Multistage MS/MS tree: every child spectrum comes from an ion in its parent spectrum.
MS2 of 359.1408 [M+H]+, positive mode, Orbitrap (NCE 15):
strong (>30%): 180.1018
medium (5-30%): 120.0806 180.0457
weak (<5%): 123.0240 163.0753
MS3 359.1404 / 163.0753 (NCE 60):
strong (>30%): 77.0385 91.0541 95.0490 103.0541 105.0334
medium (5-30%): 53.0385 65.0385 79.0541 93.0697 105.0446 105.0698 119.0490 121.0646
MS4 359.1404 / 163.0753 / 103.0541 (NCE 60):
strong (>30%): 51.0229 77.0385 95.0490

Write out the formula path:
C19H20FN2O4+, minus C9H9FN2O2 gives C10H11O2+, minus C2H4O2 gives C8H7+
Q: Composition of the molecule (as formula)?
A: C19H19FN2O4
Q: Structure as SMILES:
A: COC(=O)C(Cc1ccccc1)NC(=O)CNC(=O)c1ccc(F)cc1
